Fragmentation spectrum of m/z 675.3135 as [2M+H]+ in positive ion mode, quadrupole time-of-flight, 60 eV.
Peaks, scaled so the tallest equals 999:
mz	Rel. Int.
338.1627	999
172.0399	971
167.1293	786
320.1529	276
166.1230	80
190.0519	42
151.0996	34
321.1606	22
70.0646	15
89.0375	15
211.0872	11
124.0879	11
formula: C18H19N5O2
smiles: CC(C)c1nnc2n1CCN(C(=O)c1cc3ccccc3[nH]c1=O)C2
